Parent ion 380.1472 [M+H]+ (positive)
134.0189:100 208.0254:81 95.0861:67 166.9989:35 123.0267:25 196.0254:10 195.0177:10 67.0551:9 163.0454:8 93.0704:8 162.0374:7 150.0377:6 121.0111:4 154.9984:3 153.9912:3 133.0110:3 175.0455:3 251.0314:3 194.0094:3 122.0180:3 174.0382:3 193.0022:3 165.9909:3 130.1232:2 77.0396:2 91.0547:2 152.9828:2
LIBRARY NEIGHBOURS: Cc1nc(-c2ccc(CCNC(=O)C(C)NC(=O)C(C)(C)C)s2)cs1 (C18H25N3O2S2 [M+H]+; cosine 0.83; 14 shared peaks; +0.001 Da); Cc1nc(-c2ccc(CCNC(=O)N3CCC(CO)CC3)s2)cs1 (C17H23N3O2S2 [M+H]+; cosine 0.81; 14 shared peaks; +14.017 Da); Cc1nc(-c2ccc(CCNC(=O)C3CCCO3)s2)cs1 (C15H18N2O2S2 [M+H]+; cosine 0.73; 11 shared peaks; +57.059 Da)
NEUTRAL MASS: 379.1388
CANDIDATE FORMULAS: C13H28F2NO5PS (+1.4 ppm), C18H17N7O3 (+1.7 ppm), C18H25N3O2S2 (+2.9 ppm); 101 CHNOPSFCl formulas within 10 ppm
FORMULA: C18H25N3O2S2
FRAGMENTS: 208.0254 C10H10NS2+; 196.0254 C9H10NS2+; 95.0861 C7H11+
GROUPS: alcohol, urea, thiophene, thiazole
NAME: 1-[2-(hydroxymethyl)cyclohexyl]-3-{2-[5-(2-methyl-1,3-thiazol-4-yl)thiophen-2-yl]ethyl}urea
SMILES: Cc1nc(-c2ccc(CCNC(=O)NC3CCCCC3CO)s2)cs1
INSTRUMENT: Bruker timsTOF Pro 2
COLLISION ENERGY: 60 eV
CCS: 186.1
